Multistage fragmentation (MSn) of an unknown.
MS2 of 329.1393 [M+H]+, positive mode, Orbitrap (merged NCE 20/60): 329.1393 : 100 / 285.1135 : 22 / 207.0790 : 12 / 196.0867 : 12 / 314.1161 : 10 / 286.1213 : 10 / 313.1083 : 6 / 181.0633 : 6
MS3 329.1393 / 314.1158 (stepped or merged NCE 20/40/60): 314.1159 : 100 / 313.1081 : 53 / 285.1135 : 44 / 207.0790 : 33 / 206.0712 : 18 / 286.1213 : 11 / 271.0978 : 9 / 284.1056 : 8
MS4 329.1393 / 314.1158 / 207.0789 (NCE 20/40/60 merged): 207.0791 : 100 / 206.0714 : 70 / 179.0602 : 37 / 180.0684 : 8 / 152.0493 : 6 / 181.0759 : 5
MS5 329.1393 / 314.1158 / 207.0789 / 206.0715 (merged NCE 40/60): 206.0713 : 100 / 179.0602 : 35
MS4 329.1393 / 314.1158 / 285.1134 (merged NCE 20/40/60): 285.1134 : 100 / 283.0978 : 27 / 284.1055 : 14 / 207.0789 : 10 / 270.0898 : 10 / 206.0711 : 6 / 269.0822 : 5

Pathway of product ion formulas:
C20H17N4O+, minus CH3 gives C19H14N4O+, minus C6H5NO gives C13H9N3+, minus H gives C13H8N3+
C20H17N4O+, minus CH3 gives C19H14N4O+, minus CHO gives C18H13N4+
Formula	C20H16N4O
Smiles	COc1cccc(Nc2cc(C)c(C#N)c3nc4ccccc4n23)c1
